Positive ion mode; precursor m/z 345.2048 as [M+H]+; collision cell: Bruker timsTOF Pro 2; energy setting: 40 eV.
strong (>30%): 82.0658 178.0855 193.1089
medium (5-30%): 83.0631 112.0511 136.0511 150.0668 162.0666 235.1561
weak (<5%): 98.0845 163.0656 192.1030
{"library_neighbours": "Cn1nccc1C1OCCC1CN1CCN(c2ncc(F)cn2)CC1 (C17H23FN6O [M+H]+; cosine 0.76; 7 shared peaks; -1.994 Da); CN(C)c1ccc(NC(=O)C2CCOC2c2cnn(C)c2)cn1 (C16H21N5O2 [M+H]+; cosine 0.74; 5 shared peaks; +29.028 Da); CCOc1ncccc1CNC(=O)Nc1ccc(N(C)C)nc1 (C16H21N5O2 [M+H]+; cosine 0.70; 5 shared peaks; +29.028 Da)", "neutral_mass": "344.1961", "formula": "C17H24N6O2", "fragments": "235.1561 C12H19N4O+, 193.1089 C9H13N4O+, 162.0666 C8H8N3O+, 150.0668 C7H8N3O+, 136.0511 C6H6N3O+, 112.0511 C4H6N3O+, 98.0845 C5H10N2+, 82.0658 C5H8N+", "groups": "tertiary amine; piperazine", "smiles": "CC(C)Oc1nccnc1N1CCN(C)C(c2nc(C3CC3)no2)C1"}
